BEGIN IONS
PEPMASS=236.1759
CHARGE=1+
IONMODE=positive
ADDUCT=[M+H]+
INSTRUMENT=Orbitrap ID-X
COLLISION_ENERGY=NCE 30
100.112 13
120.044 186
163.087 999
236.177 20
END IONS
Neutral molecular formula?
C13H21N3O
Major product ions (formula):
163.087 C9H11N2O+, 120.044 C7H6NO+
Groups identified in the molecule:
amide, tertiary amine, aniline nitrogen, benzene ring
Structure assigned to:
Procainamide
What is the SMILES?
CCN(CC)CCNC(=O)c1ccc(N)cc1
